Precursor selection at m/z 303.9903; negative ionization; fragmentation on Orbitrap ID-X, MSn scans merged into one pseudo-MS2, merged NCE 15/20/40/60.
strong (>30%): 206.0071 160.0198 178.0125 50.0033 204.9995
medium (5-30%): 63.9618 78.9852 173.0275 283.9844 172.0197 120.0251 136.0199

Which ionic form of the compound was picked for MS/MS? [M-H]-
Monoisotopic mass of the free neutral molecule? 304.9992
Composition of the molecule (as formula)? C11H9F2NO3S2
What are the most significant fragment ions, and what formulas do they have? 206.0071 C10H5FNOS-, 204.9995 C10H4FNOS-, 178.0125 C9H5FNS-, 78.9852 CH3O2S-, 63.9618 O2S-
Give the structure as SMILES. CS(=O)(=O)Nc1sccc1Oc1ccc(F)cc1F
